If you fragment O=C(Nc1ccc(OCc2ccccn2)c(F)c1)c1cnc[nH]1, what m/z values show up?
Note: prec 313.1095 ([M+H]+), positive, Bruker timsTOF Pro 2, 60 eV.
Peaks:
66.0469[0.04], 78.0338[0.07] (C5H4N+), 92.0497[0.12] (C6H6N+), 93.0574[1.00], 95.0241[0.17] (C4H3N2O+), 127.0436[0.05], 130.0650[0.03], 154.0651[0.08] (C11H8N+), 169.0769[0.02], 182.0836[0.05] (C12H10N2+), 183.0680[0.05], 198.0782[0.02] (C12H10N2O+)
